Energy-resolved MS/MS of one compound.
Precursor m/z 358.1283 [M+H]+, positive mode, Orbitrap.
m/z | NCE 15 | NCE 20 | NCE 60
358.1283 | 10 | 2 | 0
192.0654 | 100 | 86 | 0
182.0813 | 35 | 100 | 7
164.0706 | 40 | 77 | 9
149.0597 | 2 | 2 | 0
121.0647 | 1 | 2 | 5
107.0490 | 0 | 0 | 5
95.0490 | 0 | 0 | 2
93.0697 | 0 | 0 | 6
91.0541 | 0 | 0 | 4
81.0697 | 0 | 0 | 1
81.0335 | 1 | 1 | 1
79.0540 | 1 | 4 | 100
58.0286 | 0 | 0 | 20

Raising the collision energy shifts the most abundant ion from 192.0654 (C10H10NO3+) to 79.0540 (C6H7+).
Interpreted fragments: 192.0654 C10H10NO3+; 182.0813 C9H12NO3+; 164.0706 C9H10NO2+; 79.0540 C6H7+; 58.0286 C2H4NO+. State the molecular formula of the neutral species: C19H19NO6. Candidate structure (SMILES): COc1ccc(C(=O)COC(=O)CN2C(=O)C3CC=CCC3C2=O)cc1.
